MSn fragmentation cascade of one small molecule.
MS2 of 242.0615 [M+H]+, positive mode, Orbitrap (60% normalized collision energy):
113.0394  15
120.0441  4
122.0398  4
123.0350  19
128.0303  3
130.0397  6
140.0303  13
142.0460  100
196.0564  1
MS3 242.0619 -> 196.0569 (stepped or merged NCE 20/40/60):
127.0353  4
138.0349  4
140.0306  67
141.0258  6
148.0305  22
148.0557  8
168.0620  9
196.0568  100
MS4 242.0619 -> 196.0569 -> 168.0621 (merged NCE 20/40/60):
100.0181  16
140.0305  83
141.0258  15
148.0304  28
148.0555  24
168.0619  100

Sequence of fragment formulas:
C11H10F2NO3+ -(CH2O2)-> C10H8F2NO+ -(CO)-> C9H8F2N+
FORMULA	C11H9F2NO3
SMILES	O=C(O)C1CC(=O)N(c2c(F)cccc2F)C1
NAME	1-(2,6-difluorophenyl)-5-oxopyrrolidine-3-carboxylic acid
